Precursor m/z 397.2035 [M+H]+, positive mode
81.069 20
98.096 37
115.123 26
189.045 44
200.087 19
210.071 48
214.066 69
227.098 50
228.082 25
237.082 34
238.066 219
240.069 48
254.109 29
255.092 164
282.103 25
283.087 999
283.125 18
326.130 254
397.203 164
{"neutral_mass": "396.1970", "candidate_formulas": "C15H25FN10S (-1.6 ppm), C21H32O5S (-2.1 ppm), C14H24N10O4 (-5.0 ppm); 41 CHNOPSFCl formulas within 5 ppm", "formula": "C21H32O5S", "precursor_ion": "C21H33O5S+", "fragments": "238.066 C12H14O3S+, 214.066 C10H14O3S+, 210.071 C11H14O2S+", "smiles": "CC(=O)C1CCC2C3CC=C4CC(OS(=O)(=O)O)CCC4(C)C3CCC12C", "name": "pregnenolone sulfate", "instrument": "Orbitrap ID-X", "collision_energy": "merged NCE 20/30/60"}
